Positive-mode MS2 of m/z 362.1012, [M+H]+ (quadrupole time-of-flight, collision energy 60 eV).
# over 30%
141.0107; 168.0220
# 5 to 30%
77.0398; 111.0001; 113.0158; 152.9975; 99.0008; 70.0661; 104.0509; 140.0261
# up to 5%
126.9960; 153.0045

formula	C16H16ClN5O3
smiles	C(C(=O)N1CCC(n2cncn2)C1)N1C(=O)COc2ccc(Cl)cc21
